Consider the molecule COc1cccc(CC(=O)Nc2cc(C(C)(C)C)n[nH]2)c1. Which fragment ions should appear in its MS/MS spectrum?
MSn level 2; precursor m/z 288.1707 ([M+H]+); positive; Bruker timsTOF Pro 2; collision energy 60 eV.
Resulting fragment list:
s, above 30% of base peak: 77.039 [C6H5+],84.056 [C3H6N3+],91.054 [C7H7+],121.065 [C8H9O+]. m, 5-30%: 65.039 [C5H5+],78.046 [C6H6+],97.064,106.041 [C5H4N3+],110.072,124.087 [C6H10N3+],125.095,140.118 [C7H14N3+].
CCS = 175.9
